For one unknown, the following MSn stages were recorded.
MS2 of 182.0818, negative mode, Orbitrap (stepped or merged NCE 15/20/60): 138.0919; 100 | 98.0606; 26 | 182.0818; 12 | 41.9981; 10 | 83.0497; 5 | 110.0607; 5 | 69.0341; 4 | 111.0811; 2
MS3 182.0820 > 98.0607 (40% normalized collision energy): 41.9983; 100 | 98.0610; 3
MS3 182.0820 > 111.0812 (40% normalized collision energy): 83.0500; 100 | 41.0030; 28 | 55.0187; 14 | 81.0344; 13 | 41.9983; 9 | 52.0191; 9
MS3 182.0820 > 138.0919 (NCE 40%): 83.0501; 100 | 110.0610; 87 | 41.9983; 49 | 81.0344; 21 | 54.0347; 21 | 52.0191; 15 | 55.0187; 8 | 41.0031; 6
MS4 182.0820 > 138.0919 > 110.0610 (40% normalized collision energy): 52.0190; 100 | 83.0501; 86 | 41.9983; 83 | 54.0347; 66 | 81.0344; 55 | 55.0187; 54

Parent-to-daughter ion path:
C9H12NO3- -(C4H4O2)-> C5H8NO-
C9H12NO3- -(CO2)-> C8H12NO- -(C2H4)-> C6H8NO-
ADDUCT	[M-H]-
FORMULA	C9H13NO3
SMILES	O=C(O)C1(C(=O)NC2CC2)CCC1
